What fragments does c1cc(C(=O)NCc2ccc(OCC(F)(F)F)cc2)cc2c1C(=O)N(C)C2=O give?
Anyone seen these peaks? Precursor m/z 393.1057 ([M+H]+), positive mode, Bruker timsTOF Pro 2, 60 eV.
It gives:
small peaks, below 5% at m/z 77.0389,188.0349.
mid-size peaks, 5-30% at m/z 78.0465,103.0179,106.0417.
big peaks, above 30% of base peak at m/z 189.0527,107.0495.
Collision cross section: 198.6
